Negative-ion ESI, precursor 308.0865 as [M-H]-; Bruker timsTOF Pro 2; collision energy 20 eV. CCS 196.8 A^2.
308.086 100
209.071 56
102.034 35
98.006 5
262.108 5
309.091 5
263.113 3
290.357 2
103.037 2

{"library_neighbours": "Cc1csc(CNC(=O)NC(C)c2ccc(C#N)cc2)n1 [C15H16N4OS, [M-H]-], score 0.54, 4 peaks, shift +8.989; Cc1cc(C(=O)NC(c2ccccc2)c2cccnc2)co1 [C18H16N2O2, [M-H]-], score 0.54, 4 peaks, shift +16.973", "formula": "C17H15N3OS", "smiles": "c1(C(NC(=O)c2csnc2C)c2ccccc2)cccnc1"}
